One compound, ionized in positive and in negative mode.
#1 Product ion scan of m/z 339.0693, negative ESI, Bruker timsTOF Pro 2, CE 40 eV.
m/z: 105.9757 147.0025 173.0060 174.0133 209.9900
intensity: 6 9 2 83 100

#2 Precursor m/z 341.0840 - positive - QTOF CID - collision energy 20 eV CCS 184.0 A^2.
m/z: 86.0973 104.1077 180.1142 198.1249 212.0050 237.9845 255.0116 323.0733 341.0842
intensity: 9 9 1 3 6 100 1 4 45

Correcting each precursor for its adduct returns 340.0766 from 339.0693 as [M-H]-; 340.0767 from 341.0840 as [M+H]+.
Formula: C14H17ClN4O2S
Fragments: from the [M-H]- precursor, 209.9900 C8H5ClN3S-; 174.0133 C8H4N3S-
Smiles: CC(NC(=O)Nc1cnc(-c2ccc(Cl)s2)nc1)C(C)(C)O
Name: 1-[2-(5-chlorothiophen-2-yl)pyrimidin-5-yl]-3-[(2S)-3-hydroxy-3-methylbutan-2-yl]urea
